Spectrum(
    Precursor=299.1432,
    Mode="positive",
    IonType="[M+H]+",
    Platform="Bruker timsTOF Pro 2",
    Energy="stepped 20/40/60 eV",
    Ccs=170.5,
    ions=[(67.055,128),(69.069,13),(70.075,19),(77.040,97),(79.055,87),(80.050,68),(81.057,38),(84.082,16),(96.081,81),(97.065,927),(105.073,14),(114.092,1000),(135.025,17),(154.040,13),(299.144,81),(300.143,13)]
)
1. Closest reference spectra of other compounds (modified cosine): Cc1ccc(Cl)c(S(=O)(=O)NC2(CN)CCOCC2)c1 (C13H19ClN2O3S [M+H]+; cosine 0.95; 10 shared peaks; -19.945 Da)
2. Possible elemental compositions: C9H17F3N6O2 (-2.0 ppm), C14H22N2O3S (+2.7 ppm), C12H24FO5P (+4.6 ppm), C17H18F4 (+4.9 ppm), C14H22F4S (-6.4 ppm); 30 CHNOPSFCl formulas within 10 ppm
3. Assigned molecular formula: C14H22N2O3S
4. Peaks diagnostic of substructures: 77.040 = phenyl
5. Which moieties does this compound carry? primary amine; sulfonamide; benzene ring
6. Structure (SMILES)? CCc1ccccc1S(=O)(=O)NC1(CN)CCOCC1
